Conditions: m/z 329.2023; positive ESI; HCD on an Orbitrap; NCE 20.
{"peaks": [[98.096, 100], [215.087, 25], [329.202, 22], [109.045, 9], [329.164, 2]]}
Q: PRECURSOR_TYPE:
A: [M+H]+
Q: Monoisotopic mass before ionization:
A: 328.1951
Q: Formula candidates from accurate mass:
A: C20H25FN2O (-0.2 ppm), C12H27ClF2N6 (-1.1 ppm), C22H29Cl (-2.3 ppm), C11H28N4O7 (-2.4 ppm); 10 CHNOPSFCl formulas within 5 ppm
Q: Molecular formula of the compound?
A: C20H25FN2O
Q: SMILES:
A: Fc1ccccc1COc1ccccc1CNCC1CCNCC1
